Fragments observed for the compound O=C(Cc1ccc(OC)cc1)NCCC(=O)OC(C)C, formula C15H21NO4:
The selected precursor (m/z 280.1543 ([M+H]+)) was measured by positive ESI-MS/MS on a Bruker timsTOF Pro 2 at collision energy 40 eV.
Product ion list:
m/z 150.0917[13] 121.0651[100] 118.0658[3] 91.0544[3] 90.0552[6] 77.0390[3] 72.0446[4]
CCS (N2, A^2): 170.4
